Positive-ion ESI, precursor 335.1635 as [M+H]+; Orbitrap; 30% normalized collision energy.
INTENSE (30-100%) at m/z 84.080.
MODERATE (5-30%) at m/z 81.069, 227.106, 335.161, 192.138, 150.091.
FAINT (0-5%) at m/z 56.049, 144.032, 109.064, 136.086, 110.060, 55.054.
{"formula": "C17H23ClN4O", "name": "5-chloro-N-[1-(cyclohex-3-ene-1-carbonyl)piperidin-4-yl]-N-methylpyrimidin-2-amine", "smiles": "C1(N(C)c2ncc(Cl)cn2)CCN(C(=O)C2CC=CCC2)CC1"}
